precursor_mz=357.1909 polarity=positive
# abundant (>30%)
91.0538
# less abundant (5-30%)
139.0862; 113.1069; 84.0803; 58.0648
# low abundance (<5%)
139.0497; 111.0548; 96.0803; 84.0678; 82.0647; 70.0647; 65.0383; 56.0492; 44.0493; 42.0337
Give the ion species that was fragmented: [M+H]+. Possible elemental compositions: C12H29N4O6P (+3.2 ppm), C19H24N4O3 (-3.4 ppm), C16H34Cl2N2S (+4.6 ppm); 27 CHNOPSFCl formulas within 5 ppm. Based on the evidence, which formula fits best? C19H24N4O3. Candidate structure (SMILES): O=C(NC1CCN(Cc2ccccc2)C1=O)N1CCN(C2CC2)C(=O)C1. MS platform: Orbitrap ID-X. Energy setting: NCE 60.
